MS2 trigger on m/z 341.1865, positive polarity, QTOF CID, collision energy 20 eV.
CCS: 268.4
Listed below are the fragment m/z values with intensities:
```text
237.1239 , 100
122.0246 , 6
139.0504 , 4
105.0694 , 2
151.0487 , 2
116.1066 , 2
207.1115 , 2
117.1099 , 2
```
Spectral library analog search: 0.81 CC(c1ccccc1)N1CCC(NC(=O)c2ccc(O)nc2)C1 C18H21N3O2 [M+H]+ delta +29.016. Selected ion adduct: [M+H]+. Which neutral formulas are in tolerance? C15H27F3N2OS (-1.2 ppm), C20H24N2O3 (+1.6 ppm), C10H22F2N8O3 (+2.7 ppm), C14H26F2N2O5 (-5.2 ppm); 42 CHNOPSFCl formulas within 10 ppm. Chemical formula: C20H24N2O3. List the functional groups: amide; benzene ring; pyridine. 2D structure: CC(Oc1ccc(C(=O)NCCC2CCCO2)cn1)c1ccccc1.
